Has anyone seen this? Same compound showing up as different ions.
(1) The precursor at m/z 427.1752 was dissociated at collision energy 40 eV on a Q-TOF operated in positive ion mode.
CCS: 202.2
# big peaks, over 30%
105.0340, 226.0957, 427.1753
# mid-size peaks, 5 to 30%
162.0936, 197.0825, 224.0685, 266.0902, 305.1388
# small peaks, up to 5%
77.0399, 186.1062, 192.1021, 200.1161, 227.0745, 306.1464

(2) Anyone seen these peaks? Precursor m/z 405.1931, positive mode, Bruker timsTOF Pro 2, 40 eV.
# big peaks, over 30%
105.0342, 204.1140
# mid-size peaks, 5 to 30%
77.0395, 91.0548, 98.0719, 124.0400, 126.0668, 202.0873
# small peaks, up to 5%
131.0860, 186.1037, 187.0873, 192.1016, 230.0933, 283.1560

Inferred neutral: 404.1860 from 427.1752 as [M+Na]+, 404.1858 from 405.1931 as [M+H]+
Q: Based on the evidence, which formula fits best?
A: C23H24N4O3
Q: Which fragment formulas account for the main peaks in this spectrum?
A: from the [M+Na]+ precursor, 266.0902 C13H13N3NaO2+, 226.0957 C11H13N3NaO+, 105.0340 C7H5O+, 77.0399 C6H5+
Q: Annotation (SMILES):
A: CC(CNC(=O)c1ccccc1)c1noc(C2CCN(Cc3ccccc3)C2=O)n1
Q: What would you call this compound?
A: N-{2-[5-(1-benzyl-2-oxopyrrolidin-3-yl)-1,2,4-oxadiazol-3-yl]propyl}benzamide
